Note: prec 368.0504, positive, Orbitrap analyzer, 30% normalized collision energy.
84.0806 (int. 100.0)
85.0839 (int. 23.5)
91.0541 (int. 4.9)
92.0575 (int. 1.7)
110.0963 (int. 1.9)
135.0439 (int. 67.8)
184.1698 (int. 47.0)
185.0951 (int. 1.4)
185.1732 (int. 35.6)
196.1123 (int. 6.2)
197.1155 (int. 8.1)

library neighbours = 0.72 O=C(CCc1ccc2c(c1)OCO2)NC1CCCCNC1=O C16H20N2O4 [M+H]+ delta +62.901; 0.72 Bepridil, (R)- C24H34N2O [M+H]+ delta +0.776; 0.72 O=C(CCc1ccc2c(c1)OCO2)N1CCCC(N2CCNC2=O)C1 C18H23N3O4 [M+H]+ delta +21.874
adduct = [M+H]+
formula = C20H14ClNO2S
rdbe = 14
